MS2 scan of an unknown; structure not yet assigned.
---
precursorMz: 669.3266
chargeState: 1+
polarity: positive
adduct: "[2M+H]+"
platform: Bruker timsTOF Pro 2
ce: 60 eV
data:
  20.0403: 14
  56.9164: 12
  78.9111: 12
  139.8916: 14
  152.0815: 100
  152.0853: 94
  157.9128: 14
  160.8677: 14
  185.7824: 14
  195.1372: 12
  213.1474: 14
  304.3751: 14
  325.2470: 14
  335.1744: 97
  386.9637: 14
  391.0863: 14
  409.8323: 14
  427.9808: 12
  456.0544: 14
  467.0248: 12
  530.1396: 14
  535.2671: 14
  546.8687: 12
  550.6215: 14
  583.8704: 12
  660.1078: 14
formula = C17H20F2N4O
smiles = Cc1c(CNC(=O)N(Cc2ccc(F)cc2F)C2CC2)cnn1C
name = 1-cyclopropyl-1-[(2,4-difluorophenyl)methyl]-3-[(1,5-dimethyl-1H-pyrazol-4-yl)methyl]urea
